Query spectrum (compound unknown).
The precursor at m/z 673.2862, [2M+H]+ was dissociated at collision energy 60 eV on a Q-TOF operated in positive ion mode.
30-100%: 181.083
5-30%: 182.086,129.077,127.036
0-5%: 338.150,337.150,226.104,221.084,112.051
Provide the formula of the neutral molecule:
C16H18F2N4O2
Enter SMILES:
O=C(NCCc1n[nH]c(=O)[nH]1)C1(c2ccc(F)cc2F)CCCC1
